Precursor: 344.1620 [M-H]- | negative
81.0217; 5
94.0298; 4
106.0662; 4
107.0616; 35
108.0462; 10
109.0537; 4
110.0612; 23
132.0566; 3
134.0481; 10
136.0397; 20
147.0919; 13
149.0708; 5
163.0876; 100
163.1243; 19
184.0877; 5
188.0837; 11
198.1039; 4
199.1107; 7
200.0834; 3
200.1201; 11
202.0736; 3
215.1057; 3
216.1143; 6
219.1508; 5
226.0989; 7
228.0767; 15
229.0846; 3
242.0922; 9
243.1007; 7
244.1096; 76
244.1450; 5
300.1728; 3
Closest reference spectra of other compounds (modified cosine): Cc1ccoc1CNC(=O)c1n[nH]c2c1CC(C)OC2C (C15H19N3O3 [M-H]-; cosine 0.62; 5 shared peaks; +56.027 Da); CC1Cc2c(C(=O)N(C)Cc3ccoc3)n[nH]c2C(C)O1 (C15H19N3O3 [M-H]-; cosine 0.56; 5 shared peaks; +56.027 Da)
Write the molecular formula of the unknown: C18H23N3O4
Interpreted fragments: 244.1096 C13H14N3O2-; 228.0767 C12H10N3O2-; 163.1243 C10H15N2-; 163.0876 C9H11N2O-; 147.0919 C9H11N2-; 136.0397 C7H6NO2-; 110.0612 C6H8NO-; 107.0616 C6H7N2-
Any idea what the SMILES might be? c1(C)oc(CNC(=O)c2cc(C3CC3)n(C(C)(C)C)n2)cc1C(=O)O
Instrument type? Bruker timsTOF Pro 2
Which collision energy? 40 eV
Collision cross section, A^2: 203.1
